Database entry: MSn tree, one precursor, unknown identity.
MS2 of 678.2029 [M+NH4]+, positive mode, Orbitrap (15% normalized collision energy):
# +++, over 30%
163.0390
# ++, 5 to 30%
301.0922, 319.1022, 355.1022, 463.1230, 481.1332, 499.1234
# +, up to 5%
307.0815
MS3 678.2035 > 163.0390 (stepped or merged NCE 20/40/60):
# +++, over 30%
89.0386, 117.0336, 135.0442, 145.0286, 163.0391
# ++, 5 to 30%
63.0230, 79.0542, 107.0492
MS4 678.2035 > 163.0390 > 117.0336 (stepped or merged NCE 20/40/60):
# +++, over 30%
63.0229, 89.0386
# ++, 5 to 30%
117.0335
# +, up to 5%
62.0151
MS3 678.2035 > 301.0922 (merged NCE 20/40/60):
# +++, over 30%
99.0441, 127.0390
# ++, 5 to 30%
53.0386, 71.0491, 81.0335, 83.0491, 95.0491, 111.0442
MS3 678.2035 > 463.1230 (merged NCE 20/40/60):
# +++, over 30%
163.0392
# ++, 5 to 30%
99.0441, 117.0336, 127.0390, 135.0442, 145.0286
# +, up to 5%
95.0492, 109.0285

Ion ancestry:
C31H36NO16+ -(C22H29NO13)-> C9H7O3+ -(CH2O2)-> C8H5O+
C31H36NO16+ -(C18H19NO8)-> C13H17O8+
C31H36NO16+ -(C9H13NO5)-> C22H23O11+
Formula: C31H32O16
Class: Pentacarboxylic acids and derivatives
Smiles: CC(O)(CC(=O)O)CC(=O)OC1C(OC(=O)C=Cc2ccc(O)c(O)c2)CC(O)(C(=O)O)CC1OC(=O)C=Cc1ccc(O)c(O)c1
Name: 4-O-(4-Carboxy-3-hydroxy-3-methylbutanoyl)-3,5-di-O-caffeoylquinic acid
